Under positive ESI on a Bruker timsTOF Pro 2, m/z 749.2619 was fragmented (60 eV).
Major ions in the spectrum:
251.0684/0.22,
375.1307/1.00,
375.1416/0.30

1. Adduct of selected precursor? [2M+H]+
2. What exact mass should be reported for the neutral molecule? 374.1267
3. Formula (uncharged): C22H18N2O4
4. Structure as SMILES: O=C(NCc1cccc(=O)[nH]1)c1ccc2c(c1)CC(c1ccccc1)OC2=O
